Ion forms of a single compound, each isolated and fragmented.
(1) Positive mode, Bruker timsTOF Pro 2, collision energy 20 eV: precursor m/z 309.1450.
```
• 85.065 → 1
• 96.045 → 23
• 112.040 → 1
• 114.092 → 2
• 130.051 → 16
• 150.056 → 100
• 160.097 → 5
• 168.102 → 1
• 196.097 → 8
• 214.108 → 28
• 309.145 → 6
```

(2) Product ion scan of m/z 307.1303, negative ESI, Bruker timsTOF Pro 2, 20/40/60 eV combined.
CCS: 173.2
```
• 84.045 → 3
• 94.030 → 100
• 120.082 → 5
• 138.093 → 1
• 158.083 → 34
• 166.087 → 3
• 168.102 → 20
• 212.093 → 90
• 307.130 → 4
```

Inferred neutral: 308.1377 from 309.1450 as [M+H]+; 308.1376 from 307.1303 as [M-H]-
FORMULA: C15H20N2O5
FRAGMENTS: from the [M-H]- precursor, 212.093 C10H14NO4-, 168.102 C9H14NO2-, 158.083 C7H12NO3-, 120.082 C8H10N-, 94.030 C5H4NO-
SMILES: O=C(O)CN(C(=O)CCn1ccccc1=O)C1CCOCC1
